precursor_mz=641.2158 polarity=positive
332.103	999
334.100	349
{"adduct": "[2M+Na]+", "formula": "C16H20ClNO3", "instrument": "Bruker timsTOF Pro 2", "collision_energy": "stepped 20/40/60 eV", "ccs": "237.0"}
